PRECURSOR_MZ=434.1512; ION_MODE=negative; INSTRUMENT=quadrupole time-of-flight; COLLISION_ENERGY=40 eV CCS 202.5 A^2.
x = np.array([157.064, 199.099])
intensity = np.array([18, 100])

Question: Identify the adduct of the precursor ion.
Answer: [M+HCOO]-
Question: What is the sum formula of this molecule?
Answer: C18H23N5O3S
Question: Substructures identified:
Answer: sulfone, urea, benzene ring
Question: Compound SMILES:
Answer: N(CC1(CS(C)(=O)=O)CC1)C(=O)N1CCn2c(nnc2-c2ccccc2)C1
